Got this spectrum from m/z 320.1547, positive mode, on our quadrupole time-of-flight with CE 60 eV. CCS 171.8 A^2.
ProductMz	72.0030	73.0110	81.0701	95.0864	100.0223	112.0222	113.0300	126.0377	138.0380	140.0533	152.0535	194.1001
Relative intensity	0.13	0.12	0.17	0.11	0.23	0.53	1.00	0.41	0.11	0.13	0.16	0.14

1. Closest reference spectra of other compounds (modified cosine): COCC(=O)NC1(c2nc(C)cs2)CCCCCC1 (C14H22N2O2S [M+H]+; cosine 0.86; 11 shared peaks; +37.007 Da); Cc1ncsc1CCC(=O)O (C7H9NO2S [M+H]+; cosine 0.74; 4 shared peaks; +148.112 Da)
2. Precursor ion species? [M+H]+
3. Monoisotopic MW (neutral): 319.1467
4. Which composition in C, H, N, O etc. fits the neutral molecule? C15H21N5OS
5. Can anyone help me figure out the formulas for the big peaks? 126.0377 C6H8NS+, 113.0300 C5H7NS+, 112.0222 C5H6NS+, 100.0223 C4H6NS+, 81.0701 C6H9+
6. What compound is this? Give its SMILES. Cc1csc(C2(NC(=O)Cn3cncn3)CCCCCC2)n1
7. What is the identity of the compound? N-[1-(4-methyl-1,3-thiazol-2-yl)cycloheptyl]-2-(1H-1,2,4-triazol-1-yl)acetamide
